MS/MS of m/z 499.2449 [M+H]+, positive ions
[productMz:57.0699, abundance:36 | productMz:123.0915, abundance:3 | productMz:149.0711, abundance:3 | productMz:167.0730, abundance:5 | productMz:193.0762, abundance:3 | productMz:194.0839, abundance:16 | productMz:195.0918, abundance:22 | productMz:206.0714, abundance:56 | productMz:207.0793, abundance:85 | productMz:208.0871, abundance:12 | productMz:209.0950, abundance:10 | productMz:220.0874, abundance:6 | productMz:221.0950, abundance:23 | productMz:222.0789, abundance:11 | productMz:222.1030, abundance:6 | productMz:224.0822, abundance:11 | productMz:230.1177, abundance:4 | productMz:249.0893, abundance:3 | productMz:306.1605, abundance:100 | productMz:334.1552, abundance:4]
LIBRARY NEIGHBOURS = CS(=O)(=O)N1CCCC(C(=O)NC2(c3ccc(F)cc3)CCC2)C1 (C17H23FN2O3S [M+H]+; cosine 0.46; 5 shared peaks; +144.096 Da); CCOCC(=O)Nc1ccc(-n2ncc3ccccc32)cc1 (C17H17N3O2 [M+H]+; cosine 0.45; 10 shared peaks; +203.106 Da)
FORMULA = C28H30N6O3
DIAGNOSTIC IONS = 57.0699 = butyl cation
SMILES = CNc1cccc(NC(=O)NC2N=C(c3ccccn3)c3ccccc3N(CC(=O)C(C)(C)C)C2=O)c1
NAME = Sograzepide
INSTRUMENT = Orbitrap ID-X
COLLISION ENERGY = NCE 60
